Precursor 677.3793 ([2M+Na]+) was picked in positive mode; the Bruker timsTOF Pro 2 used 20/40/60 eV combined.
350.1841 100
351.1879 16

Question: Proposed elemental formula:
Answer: C19H25N3O2
Question: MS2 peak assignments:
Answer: 350.1841 C19H25N3NaO2+
